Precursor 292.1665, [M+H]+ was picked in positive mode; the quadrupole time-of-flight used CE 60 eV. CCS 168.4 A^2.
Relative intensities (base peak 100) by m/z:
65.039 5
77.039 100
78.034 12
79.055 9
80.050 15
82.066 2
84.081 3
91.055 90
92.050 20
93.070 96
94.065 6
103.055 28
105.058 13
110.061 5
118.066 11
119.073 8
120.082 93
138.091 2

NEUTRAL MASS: 291.1583
PRECURSOR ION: C15H22N3O3+
FORMULA: C15H21N3O3
GROUPS: amide, alcohol, pyridine, piperidine
SMILES: CC(C)c1ccc(C(=O)N2CCCC(O)(C(N)=O)C2)nc1
